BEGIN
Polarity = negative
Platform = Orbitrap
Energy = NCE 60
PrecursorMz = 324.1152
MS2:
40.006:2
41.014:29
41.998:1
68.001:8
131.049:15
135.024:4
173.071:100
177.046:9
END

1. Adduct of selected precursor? [M-H]-
2. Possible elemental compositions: C18H16FN3O2 (-0.5 ppm), C12H24ClN3O3S (-0.7 ppm), C13H17ClFN7 (+2.1 ppm), C19H20NO2P (-2.1 ppm), C11H16FN9S (-2.7 ppm); 25 CHNOPSFCl formulas within 5 ppm
3. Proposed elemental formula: C18H16FN3O2
4. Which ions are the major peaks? 68.001 C2N2O-, 41.014 CHN2-
5. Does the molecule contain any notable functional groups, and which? amide, benzene ring, aryl fluoride
6. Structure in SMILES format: Cc1ccc(CC(=O)Nc2nnc(Cc3ccc(F)cc3)o2)cc1
